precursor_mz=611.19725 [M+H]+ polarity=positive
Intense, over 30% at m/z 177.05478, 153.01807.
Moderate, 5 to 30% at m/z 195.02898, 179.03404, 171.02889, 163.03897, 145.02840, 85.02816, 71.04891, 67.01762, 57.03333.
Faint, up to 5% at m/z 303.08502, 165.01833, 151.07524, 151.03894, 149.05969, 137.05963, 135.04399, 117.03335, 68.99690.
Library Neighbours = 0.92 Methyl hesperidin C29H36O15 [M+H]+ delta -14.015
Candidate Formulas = C28H34O15 (+0.3 ppm), C28H31ClF4N6OS (-0.8 ppm), C26H36ClN6O5PS (+0.9 ppm), C27H29ClFN10O2P (+2.4 ppm); 446 CHNOPSFCl formulas within 5 ppm
Formula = C28H34O15
Class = Flavonoids / Flavonoid glycosides
Np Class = Shikimates and Phenylpropanoids; Flavonoids; Flavanones
Smiles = COc1ccc(C2CC(=O)c3c(O)cc(OC4OC(CO)C(O)C(O)C4OC4OC(C)C(O)C(O)C4O)cc3O2)cc1O
Name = Neohesperidin
Main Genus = Citrus
Instrument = Orbitrap ID-X
Collision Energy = NCE 60%
